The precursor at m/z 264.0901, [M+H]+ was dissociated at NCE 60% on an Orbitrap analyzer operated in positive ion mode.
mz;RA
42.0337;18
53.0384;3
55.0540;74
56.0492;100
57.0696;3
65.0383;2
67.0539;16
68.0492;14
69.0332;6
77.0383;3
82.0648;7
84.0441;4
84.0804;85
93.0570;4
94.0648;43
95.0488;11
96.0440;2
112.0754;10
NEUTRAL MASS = 263.0825
FORMULA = C13H14ClN3O
PRECURSOR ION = C13H15ClN3O+
FRAGMENTS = 84.0804 C5H10N+; 67.0539 C5H7+; 56.0492 C3H6N+; 55.0540 C4H7+; 42.0337 C2H4N+
DIAGNOSTIC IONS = 84.0804 = tetrahydropyridinium (piperidine type); 77.0383 = phenyl; 57.0696 = butyl cation
RDBE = 8
SMILES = Clc1ccc(-c2noc(C3CCNCC3)n2)cc1
